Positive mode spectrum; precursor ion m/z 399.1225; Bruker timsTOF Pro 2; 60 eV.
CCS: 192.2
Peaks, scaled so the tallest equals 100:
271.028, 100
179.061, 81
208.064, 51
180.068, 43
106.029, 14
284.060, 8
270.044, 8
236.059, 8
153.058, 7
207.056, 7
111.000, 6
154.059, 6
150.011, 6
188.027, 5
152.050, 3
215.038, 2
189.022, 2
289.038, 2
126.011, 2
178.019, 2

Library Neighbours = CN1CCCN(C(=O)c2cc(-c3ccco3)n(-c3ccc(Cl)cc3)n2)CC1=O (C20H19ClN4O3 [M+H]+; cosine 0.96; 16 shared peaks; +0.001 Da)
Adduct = [M+H]+
Neutral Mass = 398.1146
Formula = C20H19ClN4O3
Precursor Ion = C20H20ClN4O3+
Smiles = C1CCN(C(=O)c2cc(-c3ccco3)n(-c3cccc(Cl)c3)n2)CC(=O)N1C
Name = 4-[1-(3-chlorophenyl)-5-(furan-2-yl)-1H-pyrazole-3-carbonyl]-1-methyl-1,4-diazepan-2-one
